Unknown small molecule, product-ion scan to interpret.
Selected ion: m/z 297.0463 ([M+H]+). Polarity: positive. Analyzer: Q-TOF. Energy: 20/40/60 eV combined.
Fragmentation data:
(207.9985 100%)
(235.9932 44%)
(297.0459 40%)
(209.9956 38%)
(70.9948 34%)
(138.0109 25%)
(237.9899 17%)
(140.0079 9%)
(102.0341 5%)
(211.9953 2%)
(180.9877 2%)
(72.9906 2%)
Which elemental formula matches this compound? C13H13ClN2O2S. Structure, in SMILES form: CON(C)C(=O)Cc1csc(-c2ccccc2Cl)n1. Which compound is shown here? 2-[2-(2-chlorophenyl)-1,3-thiazol-4-yl]-N-methoxy-N-methylacetamide.
